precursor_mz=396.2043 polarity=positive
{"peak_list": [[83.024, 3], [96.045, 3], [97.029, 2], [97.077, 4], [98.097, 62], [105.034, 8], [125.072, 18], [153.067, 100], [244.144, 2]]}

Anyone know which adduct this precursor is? [M+H]+
Formula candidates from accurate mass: C18H26FN5O4 (+0.4 ppm), C21H25N5O3 (+3.2 ppm), C19H27F2N5S (+3.8 ppm), C20H30ClF4N (-8.3 ppm), C15H27F6N3O2 (-9.4 ppm); 62 CHNOPSFCl formulas within 10 ppm
Composition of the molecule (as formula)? C21H25N5O3
Predicted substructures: amide, benzene ring
Compound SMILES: Cc1noc(CCCC(=O)N2CCCCCC2c2noc(-c3ccccc3)n2)n1
Name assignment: 4-(3-methyl-1,2,4-oxadiazol-5-yl)-1-[2-(5-phenyl-1,2,4-oxadiazol-3-yl)azepan-1-yl]butan-1-one
Instrument: Bruker timsTOF Pro 2
Which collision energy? 40 eV
Collision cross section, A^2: 199.4
